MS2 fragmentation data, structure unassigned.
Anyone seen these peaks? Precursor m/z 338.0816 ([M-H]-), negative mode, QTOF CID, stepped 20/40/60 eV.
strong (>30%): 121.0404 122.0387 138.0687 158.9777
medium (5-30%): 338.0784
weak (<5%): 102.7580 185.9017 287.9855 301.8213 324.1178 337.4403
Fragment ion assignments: 158.9777 C7H5Cl2-; 121.0404 C6H5N2O-
Which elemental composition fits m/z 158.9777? C7H5Cl2-
To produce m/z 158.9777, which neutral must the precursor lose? C9H13N3O
Proposed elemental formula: C16H19Cl2N3O
Degree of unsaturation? 8
Annotated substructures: amide, benzene ring, imidazole, aryl chloride
Output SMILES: CC(C)(Cc1ccc(Cl)cc1Cl)NC(=O)CCc1c[nH]cn1
